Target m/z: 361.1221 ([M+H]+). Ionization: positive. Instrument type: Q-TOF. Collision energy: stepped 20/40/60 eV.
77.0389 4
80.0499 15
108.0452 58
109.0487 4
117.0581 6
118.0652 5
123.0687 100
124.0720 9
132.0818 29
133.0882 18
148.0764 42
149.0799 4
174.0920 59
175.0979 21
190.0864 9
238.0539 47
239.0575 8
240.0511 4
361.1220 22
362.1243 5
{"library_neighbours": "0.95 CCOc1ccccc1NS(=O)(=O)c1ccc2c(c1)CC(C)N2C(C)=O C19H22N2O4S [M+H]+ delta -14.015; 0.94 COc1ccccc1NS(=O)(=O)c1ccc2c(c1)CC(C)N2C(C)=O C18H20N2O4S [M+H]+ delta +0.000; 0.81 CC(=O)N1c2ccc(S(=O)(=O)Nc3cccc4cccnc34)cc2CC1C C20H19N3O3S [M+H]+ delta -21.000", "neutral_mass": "360.1144", "candidate_formulas": "C18H20N2O4S (+1.2 ppm), C13H18ClF5N4 (+2.2 ppm), C20H22Cl2N2 (-3.3 ppm), C16H19F3N2O2S (+8.0 ppm), C21H22ClFS (+9.3 ppm); 107 CHNOPSFCl formulas within 10 ppm", "formula": "C18H20N2O4S", "precursor_ion": "C18H21N2O4S+", "smiles": "COc1ccccc1NS(=O)(=O)c1ccc2c(c1)CCCN2C(C)=O"}
